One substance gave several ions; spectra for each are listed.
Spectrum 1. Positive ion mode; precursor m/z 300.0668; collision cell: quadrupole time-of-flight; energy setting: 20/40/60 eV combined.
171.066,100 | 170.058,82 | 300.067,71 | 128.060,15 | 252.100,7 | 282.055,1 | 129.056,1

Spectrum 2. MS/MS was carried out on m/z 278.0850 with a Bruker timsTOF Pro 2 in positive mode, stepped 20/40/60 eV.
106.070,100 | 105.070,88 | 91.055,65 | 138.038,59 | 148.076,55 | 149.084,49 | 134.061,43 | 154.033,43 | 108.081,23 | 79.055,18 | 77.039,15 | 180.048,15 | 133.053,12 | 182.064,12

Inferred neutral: 277.0776 from 300.0668 as [M+Na]+, 277.0777 from 278.0850 as [M+H]+
Q: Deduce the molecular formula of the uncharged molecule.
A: C14H15NO3S
Q: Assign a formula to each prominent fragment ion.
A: from the [M+Na]+ precursor, 171.066 C9H10NNaO+; 170.058 C9H9NNaO+
Q: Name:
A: 2-[(2-methylfuran-3-yl)sulfinyl]-N-(4-methylphenyl)acetamide
Q: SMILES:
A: Cc1ccc(NC(=O)CS(=O)c2ccoc2C)cc1
